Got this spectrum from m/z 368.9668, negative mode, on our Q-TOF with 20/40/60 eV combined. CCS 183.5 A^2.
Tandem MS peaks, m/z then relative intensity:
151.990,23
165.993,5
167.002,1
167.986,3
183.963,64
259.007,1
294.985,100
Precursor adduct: [M-H]-
Give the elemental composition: C15H9Cl2FN2O2S
Suggested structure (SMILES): O=C(CSc1nc2cc(Cl)ccc2o1)Nc1ccc(F)cc1Cl
